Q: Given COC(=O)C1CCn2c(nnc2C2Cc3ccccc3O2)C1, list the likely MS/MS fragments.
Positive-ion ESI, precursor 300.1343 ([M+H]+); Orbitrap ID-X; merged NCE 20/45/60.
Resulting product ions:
Product m/z & I [%] & Ion \\
59.0489 & 3 & C3H7O+ \\
68.0492 & 3 &  \\
91.0539 & 14 & C7H7+ \\
95.0601 & 6 &  \\
96.0441 & 3 &  \\
119.0488 & 3 & C8H7O+ \\
122.0709 & 20 & C6H8N3+ \\
146.0597 & 4 &  \\
182.0922 & 6 & C8H12N3O2+ \\
240.1130 & 9 & C14H14N3O+ \\
300.1342 & 100 & C16H18N3O3+ \\
